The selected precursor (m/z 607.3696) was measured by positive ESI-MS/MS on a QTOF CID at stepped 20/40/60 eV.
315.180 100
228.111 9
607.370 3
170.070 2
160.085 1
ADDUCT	[2M+Na]+
FORMULA	C15H24N4O2
RDBE	6
NAME	2-methyl-2-(morpholin-4-yl)-N-{4H,5H,6H,7H-pyrazolo[1,5-a]pyridin-2-yl}propanamide
SMILES	CC(C)(C(=O)Nc1cc2n(n1)CCCC2)N1CCOCC1
